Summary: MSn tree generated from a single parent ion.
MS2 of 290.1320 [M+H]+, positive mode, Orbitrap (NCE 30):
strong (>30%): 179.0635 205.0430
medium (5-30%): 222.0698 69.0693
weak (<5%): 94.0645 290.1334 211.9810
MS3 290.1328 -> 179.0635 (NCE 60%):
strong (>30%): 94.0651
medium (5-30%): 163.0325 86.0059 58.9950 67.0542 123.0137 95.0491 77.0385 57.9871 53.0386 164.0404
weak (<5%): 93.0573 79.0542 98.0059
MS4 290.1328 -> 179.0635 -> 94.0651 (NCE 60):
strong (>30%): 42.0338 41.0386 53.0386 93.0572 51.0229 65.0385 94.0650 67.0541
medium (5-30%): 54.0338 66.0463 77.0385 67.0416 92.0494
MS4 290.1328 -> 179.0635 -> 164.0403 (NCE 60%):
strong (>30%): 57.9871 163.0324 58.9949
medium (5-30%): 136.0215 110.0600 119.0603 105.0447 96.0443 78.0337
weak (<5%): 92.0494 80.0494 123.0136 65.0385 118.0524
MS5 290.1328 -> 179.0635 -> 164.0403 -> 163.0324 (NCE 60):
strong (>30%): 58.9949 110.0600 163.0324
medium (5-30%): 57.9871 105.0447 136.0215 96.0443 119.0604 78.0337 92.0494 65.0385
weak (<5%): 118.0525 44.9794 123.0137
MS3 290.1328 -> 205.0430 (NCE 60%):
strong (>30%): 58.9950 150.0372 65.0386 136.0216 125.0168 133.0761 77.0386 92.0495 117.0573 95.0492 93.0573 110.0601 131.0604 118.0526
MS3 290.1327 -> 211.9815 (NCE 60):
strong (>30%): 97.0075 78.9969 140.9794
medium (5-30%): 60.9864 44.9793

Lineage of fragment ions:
C15H20N3OS+ -(C6H9NO)-> C9H11N2S+ -(C3H3NS)-> C6H8N+
C15H20N3OS+ -(C6H9NO)-> C9H11N2S+ -(CH3)-> C8H8N2S+ -(H)-> C8H7N2S+
C15H20N3OS+ -(C5H11N)-> C10H9N2OS+
- Which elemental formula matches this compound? C15H19N3OS
- Assigned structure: Cc1cc(C(=O)NC2(C)CCC2)c(C)n1-c1nccs1
